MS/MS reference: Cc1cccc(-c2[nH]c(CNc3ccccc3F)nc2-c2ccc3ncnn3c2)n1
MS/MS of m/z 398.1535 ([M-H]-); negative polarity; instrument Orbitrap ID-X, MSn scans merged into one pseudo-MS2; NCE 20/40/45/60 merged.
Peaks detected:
Mass,Relative intensity,label
50.003,0.26,
90.035,0.27,C6H4N-
110.041,1.00,C6H5FN-
143.036,0.06,
287.104,0.05,C16H11N6-
288.112,0.22,C16H12N6-
378.146,0.06,C22H16N7-
398.152,0.42,C22H17FN7-
